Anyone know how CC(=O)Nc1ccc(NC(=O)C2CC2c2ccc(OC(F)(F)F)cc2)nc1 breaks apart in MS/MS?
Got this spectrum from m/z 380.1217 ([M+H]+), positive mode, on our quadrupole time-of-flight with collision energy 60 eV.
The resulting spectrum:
S [above 30% of base peak]: 93.045 [C5H5N2+]; 104.050; 110.072 [C5H8N3+]; 115.054 [C9H7+]; 136.051
M [5-30%]: 82.053; 83.060; 105.046; 109.064; 131.061 [C8H7N2+]; 159.056 [C9H7N2O+]; 175.037 [C8H6F3O+]
